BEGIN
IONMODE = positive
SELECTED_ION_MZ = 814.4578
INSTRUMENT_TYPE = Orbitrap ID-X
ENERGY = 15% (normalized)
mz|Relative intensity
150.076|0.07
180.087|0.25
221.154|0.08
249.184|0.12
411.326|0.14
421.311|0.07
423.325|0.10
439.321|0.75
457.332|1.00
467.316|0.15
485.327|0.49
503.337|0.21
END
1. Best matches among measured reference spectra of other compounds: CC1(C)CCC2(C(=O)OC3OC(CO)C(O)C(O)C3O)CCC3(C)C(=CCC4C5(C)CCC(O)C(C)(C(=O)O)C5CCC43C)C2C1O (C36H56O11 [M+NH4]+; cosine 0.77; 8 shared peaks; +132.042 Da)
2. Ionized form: [M+NH4]+
3. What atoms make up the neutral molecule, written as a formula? C41H64O15
4. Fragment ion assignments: 503.337 C30H47O6+, 485.327 C30H45O5+, 467.316 C30H43O4+, 457.332 C29H45O4+, 439.321 C29H43O3+
5. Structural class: Lipids and lipid-like molecules > Prenol lipids > Terpene glycosides
6. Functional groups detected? carboxylic acid; ester; alcohol; glycoside
7. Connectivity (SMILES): CC1(C)CCC2(C(=O)OC3OC(CO)C(O)C(O)C3O)C(O)CC3(C)C(=CCC4C5(C)CCC(OC6OCC(O)C(O)C6O)C(C)(C(=O)O)C5CCC43C)C2C1
8. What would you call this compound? Dianchinenoside B
9. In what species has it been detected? Dianthus chinensis, Dianthus versicolor
